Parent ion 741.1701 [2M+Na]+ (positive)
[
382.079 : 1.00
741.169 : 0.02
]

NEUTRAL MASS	359.0893
FORMULA	C15H13F4N3O3
PRECURSOR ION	C30H26F8N6NaO6+
INSTRUMENT	Bruker timsTOF Pro 2
COLLISION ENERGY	20 eV
CCS	242.9
